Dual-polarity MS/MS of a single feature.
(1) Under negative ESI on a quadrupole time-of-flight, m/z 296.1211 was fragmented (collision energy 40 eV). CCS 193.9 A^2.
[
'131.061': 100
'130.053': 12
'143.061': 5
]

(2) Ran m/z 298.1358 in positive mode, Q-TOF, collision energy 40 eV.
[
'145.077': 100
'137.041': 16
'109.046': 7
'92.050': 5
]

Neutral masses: 297.1284 from 296.1211 as [M-H]-, 297.1285 from 298.1358 as [M+H]+.
1. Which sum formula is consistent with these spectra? C17H16FN3O
2. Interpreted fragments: from the [M-H]- precursor, 143.061 C9H7N2-, 131.061 C8H7N2-, 130.053 C8H6N2-
3. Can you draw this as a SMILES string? Cc1ccc(C(=O)NCCc2nc3ccccc3[nH]2)cc1F
